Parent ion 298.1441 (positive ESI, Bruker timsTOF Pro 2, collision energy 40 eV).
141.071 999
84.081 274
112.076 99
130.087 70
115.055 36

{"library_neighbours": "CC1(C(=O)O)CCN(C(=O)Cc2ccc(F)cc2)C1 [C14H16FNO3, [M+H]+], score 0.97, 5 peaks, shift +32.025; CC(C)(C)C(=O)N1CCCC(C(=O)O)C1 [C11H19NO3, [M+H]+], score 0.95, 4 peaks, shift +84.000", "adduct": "[M+H]+", "neutral_mass": "297.1365", "formula": "C18H19NO3", "fragments": "141.071 C11H9+; 112.076 C6H10NO+; 84.081 C5H10N+", "groups": "carboxylic acid; amide; benzene ring; pyrrolidine", "name": "3-methyl-1-[2-(naphthalen-1-yl)acetyl]pyrrolidine-3-carboxylic acid", "smiles": "CC1(C(=O)O)CCN(C(=O)Cc2cccc3ccccc23)C1"}
